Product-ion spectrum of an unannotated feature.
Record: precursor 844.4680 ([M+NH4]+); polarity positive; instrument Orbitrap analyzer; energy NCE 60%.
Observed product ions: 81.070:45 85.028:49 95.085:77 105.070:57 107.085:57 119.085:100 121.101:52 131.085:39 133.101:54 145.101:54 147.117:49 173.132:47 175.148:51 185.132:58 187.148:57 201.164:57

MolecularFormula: C42H66O16. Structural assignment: CC1(C)CCC2(C(=O)OC3OC(COC4OC(CO)C(O)C(O)C4O)C(O)C(O)C3O)CCC3(C)C(=CCC4C5(C)CCC(O)C(C)(C(=O)O)C5CCC43C)C2C1O.
